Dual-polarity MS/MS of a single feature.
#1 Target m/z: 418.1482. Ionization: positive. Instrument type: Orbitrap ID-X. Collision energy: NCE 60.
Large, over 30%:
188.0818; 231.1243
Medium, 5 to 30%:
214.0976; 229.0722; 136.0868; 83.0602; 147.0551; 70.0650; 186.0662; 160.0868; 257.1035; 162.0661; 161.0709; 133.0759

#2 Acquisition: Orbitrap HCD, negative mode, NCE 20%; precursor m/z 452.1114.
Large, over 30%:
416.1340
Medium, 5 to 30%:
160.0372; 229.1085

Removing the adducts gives 417.1409 from 418.1482 as [M+H]+, 417.1420 from 452.1114 as [M+Cl]-.
Q: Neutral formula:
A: C20H18F3N5O2
Q: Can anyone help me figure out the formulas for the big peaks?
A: from the [M+H]+ precursor, 231.1243 C12H15N4O+; 229.0722 C11H9N4O2+; 214.0976 C12H12N3O+; 188.0818 C10H10N3O+; 136.0868 C7H10N3+
Q: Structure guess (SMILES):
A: O=C(Nc1ccc(C(F)(F)F)cc1)N1CCN(c2ccc(-c3ccco3)nn2)CC1
